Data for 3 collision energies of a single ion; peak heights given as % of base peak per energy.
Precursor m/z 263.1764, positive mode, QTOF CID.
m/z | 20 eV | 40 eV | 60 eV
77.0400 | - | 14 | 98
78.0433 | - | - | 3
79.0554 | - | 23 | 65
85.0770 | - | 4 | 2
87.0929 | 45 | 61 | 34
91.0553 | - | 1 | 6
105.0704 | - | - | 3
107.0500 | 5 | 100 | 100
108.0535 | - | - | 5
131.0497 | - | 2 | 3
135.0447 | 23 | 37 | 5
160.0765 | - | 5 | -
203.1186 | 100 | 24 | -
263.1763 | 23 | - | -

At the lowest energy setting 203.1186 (C12H15N2O+) is the base peak; at the highest, 107.0500 (C7H7O+) is.
What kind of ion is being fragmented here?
[M+H]+
Formula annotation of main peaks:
203.1186 C12H15N2O+; 135.0447 C8H7O2+; 107.0500 C7H7O+; 87.0929 C4H11N2+; 79.0554 C6H7+; 77.0400 C6H5+
What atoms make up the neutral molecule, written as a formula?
C15H22N2O2
Top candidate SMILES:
CC(C)Oc1ccccc1CC(=O)N1CCNCC1
